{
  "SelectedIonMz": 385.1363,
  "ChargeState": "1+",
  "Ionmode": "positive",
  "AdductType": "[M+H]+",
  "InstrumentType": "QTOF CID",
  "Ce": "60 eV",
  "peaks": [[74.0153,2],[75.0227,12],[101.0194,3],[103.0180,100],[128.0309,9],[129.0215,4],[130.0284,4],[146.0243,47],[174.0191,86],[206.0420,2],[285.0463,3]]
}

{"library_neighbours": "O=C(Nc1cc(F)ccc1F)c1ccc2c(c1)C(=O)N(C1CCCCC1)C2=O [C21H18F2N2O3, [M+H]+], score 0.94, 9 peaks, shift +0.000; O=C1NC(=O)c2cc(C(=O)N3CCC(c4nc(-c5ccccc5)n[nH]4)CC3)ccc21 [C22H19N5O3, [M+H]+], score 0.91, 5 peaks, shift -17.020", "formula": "C21H18F2N2O3", "fragments": "174.0191 C9H4NO3+, 130.0284 C8H4NO+, 128.0309 C6H4F2N+, 103.0180 C7H3O+, 75.0227 C6H3+", "smiles": "O=C(Nc1ccc(F)cc1F)c1ccc2c(c1)C(=O)N(C1CCCCC1)C2=O"}
